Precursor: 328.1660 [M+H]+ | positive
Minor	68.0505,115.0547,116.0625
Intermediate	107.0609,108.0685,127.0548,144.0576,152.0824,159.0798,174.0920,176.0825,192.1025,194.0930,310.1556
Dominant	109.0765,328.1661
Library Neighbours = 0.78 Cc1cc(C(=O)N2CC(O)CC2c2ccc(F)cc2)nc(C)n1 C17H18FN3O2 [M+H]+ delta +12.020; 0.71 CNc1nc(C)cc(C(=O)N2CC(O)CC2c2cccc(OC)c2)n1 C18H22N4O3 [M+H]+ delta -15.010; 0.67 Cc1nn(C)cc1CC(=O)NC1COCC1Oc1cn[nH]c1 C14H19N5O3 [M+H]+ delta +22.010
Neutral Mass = 327.1583
Formula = C18H21N3O3
Precursor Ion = C18H22N3O3+
Fragments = 192.1025 C11H14NO2+; 159.0798 C11H11O+; 144.0576 C8H6N3+; 109.0765 C6H9N2+; 107.0609 C6H7N2+
Smiles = COc1cccc(C2CC(O)CN2C(=O)c2cc(C)nc(C)n2)c1
Instrument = Bruker timsTOF Pro 2
Collision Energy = stepped 20/40/60 eV
Ccs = 174.8
